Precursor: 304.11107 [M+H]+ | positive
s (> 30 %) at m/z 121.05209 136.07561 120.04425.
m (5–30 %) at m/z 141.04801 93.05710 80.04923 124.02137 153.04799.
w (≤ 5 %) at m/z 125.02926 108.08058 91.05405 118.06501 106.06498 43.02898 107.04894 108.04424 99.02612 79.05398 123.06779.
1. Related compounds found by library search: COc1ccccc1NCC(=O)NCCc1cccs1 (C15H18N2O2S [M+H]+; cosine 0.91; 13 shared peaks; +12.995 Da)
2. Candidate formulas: C15H17N3O2S (-1.2 ppm), C13H11F2N7 (-2.0 ppm), C16H18NO3P (+4.5 ppm); 23 CHNOPSFCl formulas within 5 ppm
3. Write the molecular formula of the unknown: C15H17N3O2S
4. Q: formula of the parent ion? C15H18N3O2S+
5. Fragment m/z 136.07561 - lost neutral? C7H8N2OS
6. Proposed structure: COc1ccccc1NCC(=O)NN=Cc1sccc1C
7. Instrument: Orbitrap ID-X
8. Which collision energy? NCE 60
